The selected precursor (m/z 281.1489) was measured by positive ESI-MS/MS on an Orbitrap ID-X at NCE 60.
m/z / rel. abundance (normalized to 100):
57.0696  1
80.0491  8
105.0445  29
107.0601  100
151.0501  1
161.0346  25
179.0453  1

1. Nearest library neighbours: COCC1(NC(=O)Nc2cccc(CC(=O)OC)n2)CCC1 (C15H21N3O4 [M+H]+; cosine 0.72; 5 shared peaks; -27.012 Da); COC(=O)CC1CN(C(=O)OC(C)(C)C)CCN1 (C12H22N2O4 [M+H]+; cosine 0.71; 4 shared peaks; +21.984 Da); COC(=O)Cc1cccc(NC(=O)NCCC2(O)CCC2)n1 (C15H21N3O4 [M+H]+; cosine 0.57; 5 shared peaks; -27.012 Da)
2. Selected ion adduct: [M+H]+
3. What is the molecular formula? C14H20N2O4
4. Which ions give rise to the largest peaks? 161.0346 C8H5N2O2+; 107.0601 C6H7N2+; 105.0445 C6H5N2+; 80.0491 C5H6N+
5. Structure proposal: CCOC(=O)C(NC(=O)OC(C)(C)C)c1ccncc1
